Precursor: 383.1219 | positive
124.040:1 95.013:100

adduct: [M+H]+
neutral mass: 382.1140
formula: C18H17F3N2O4
precursor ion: C18H18F3N2O4+
rdbe: 10
smiles: O=C(Nc1ccccc1OC(F)(F)F)C1CCN(C(=O)c2ccco2)CC1
name: 1-(furan-2-carbonyl)-N-[2-(trifluoromethoxy)phenyl]piperidine-4-carboxamide
instrument: Bruker timsTOF Pro 2
collision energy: 60 eV
ccs: 182.2
